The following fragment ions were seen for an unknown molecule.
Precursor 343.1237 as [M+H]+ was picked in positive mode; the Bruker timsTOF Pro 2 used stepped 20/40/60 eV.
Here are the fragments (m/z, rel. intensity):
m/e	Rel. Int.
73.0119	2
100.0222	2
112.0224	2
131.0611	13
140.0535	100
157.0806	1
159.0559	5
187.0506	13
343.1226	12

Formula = C17H18N4O2S
Smiles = Cc1csc(C(C)(C)NC(=O)Cn2c(=O)cnc3ccccc32)n1
